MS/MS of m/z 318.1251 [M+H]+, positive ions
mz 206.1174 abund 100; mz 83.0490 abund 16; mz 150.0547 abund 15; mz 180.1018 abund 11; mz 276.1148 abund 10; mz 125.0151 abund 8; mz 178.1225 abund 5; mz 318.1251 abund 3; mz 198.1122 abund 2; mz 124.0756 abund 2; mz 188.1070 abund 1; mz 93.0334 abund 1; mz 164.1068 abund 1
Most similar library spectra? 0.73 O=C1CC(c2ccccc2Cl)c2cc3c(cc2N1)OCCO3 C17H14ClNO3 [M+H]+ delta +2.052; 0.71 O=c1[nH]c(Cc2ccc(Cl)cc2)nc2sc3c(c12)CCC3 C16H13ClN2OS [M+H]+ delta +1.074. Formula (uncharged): C18H20ClNO2. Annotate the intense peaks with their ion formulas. 276.1148 C16H19ClNO+; 206.1174 C12H16NO2+; 180.1018 C10H14NO2+; 150.0547 C8H8NO2+; 83.0490 C5H7O+. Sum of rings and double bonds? 9. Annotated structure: CN1C(=O)CC(c2ccc(Cl)cc2)C2=C1CC(C)(C)CC2=O. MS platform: Orbitrap ID-X. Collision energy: NCE 45.
